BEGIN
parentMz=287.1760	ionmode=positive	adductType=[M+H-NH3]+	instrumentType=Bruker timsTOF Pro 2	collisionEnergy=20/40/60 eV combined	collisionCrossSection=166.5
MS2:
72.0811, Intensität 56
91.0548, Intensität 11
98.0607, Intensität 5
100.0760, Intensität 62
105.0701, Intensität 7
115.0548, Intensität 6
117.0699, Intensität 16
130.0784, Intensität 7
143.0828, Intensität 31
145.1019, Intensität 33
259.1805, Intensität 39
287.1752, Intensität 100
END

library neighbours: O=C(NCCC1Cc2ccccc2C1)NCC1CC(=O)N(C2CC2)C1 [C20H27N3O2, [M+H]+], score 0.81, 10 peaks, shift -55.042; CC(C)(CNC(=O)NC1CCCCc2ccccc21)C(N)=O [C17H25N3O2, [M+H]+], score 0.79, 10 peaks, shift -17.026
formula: C17H25N3O2
name: 2,2-dimethyl-3-({[(2-methyl-2,3-dihydro-1H-inden-2-yl)methyl]carbamoyl}amino)propanamide
smiles: O=C(N)C(C)(C)CNC(=O)NCC1(C)Cc2ccccc2C1
